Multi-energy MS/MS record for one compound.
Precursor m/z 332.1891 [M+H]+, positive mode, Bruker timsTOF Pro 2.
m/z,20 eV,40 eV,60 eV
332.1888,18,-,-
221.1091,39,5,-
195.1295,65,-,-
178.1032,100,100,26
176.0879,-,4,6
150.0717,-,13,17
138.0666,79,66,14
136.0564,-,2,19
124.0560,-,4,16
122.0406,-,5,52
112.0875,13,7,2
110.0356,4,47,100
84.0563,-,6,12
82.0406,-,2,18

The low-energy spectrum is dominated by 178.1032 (C11H13FN+), the high-energy spectrum by 110.0356 (C4H4N3O+).
- Which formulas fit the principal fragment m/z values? 221.1091 C12H14FN2O+, 195.1295 C11H16FN2+, 178.1032 C11H13FN+, 150.0717 C9H9FN+, 138.0666 C6H8N3O+, 136.0564 C8H7FN+, 124.0560 C7H7FN+, 122.0406 C7H5FN+
- Which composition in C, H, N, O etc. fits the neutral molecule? C17H22FN5O
- Translate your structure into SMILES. CCn1nccc1NC(=O)NC1CCCN(c2ccccc2F)C1
